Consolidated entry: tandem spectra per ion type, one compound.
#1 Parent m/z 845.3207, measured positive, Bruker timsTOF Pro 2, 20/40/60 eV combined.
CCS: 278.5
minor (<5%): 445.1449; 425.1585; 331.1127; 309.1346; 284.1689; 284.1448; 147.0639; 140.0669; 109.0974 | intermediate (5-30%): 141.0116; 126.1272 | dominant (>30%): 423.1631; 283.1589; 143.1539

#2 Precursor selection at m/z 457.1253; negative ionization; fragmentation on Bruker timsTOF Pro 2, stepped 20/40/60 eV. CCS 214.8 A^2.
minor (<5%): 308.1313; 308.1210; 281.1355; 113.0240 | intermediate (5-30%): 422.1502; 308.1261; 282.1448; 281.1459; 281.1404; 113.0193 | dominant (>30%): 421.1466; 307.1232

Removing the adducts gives 422.1567 from 845.3207 as [2M+H]+, 422.1559 from 457.1253 as [M+Cl]-.
Question: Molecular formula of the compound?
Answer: C18H26N6O2S2
Question: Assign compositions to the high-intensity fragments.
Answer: from the [2M+H]+ precursor, 423.1631 C18H27N6O2S2+, 283.1589 C13H23N4OS+, 143.1539 C8H19N2+, 141.0116 C5H5N2OS+, 126.1272 C8H16N+
Question: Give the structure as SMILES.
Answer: C(=O)(NCC1CCCC(CNC(=O)Nc2nc(C)cs2)C1)Nc1nc(C)cs1
